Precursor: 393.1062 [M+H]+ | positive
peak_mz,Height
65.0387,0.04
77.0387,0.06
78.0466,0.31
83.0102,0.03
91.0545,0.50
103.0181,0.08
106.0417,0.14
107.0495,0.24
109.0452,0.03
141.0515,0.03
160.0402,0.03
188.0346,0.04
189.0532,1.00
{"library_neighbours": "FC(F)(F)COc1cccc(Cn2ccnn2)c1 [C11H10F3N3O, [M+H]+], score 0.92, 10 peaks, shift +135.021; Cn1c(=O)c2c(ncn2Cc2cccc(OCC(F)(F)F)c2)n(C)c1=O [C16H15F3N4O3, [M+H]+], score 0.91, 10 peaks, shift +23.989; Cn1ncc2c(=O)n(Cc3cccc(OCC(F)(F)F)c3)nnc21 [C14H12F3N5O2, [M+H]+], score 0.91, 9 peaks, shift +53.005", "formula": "C19H15F3N2O4", "diagnostic_ions": "91.0545 = benzyl/tropylium, 77.0387 = phenyl", "smiles": "CN1C(=O)c2ccc(C(=O)NCc3cccc(OCC(F)(F)F)c3)cc2C1=O", "name": "2-methyl-1,3-dioxo-N-{[3-(2,2,2-trifluoroethoxy)phenyl]methyl}-2,3-dihydro-1H-isoindole-5-carboxamide", "instrument": "Bruker timsTOF Pro 2", "collision_energy": "60 eV", "ccs": "195.4"}
